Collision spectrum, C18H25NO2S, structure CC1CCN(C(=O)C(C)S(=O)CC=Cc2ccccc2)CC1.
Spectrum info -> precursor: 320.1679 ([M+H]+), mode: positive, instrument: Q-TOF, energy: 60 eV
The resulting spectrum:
91.055	59	C7H7+
115.055	100	C9H7+
117.071	67	C9H9+
Collision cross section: 170.3
